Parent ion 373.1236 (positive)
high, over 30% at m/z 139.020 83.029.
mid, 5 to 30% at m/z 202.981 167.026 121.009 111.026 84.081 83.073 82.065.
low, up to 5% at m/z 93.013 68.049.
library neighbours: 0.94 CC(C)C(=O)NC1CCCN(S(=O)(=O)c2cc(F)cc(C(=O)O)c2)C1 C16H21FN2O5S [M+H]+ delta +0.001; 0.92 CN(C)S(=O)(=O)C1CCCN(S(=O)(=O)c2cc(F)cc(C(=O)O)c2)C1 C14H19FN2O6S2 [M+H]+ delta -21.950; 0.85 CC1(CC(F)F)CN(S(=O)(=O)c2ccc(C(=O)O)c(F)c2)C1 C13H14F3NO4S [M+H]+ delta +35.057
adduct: [M+H]+
candidate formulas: C16H21FN2O5S (+2.2 ppm), C19H26ClFS2 (+4.0 ppm), C13H22F6O3S (-8.2 ppm); 126 CHNOPSFCl formulas within 10 ppm
formula: C16H21FN2O5S
fragments: 202.981 C7H4FO4S+; 139.020 C7H4FO2+; 121.009 C7H2FO+; 84.081 C5H10N+; 83.073 C5H9N+; 82.065 C5H8N+; 68.049 C4H6N+
diagnostic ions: 84.081 = tetrahydropyridinium (piperidine type)
smiles: CC(C)C(=O)NC1CCCN(S(=O)(=O)c2ccc(C(=O)O)c(F)c2)C1
instrument: Bruker timsTOF Pro 2
collision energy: 60 eV
ccs: 186.6
